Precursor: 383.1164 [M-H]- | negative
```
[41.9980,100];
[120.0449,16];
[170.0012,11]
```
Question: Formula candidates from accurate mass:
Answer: C13H25ClN4O5S (+0.7 ppm), C21H21ClN2O3 (-1.0 ppm), C21H24Cl2F2 (+3.6 ppm), C20H18F2N4S (+4.3 ppm), C12H14F2N10O3 (+4.8 ppm); 67 CHNOPSFCl formulas within 5 ppm
Question: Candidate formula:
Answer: C21H21ClN2O3
Question: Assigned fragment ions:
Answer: 170.0012 C7H5ClNO2-, 120.0449 C7H6NO-, 41.9980 CNO-
Question: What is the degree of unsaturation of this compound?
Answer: 12
Question: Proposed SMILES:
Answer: COc1cc(Cl)ccc1C(=O)N1CC2CC(NC(=O)c3ccccc3)C1C2
Question: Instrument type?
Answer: Orbitrap ID-X
Question: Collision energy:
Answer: NCE 60
